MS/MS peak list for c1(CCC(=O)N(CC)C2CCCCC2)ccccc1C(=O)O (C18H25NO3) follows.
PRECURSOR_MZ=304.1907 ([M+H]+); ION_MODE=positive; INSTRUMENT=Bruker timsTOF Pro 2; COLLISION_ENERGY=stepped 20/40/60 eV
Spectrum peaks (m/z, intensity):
286.181:1.000 = C18H24NO2+
204.103:0.957 = C12H14NO2+
158.061:0.784 = C10H8NO+
103.055:0.381 = C8H7+
131.050:0.358 = C9H7O+
130.066:0.297
176.107:0.293 = C11H14NO+
304.191:0.240 = C18H26NO3+
133.065:0.223 = C9H9O+
148.076:0.080 = C9H10NO+
159.045:0.074 = C10H7O2+
83.086:0.073 = C6H11+
Collision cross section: 172.4
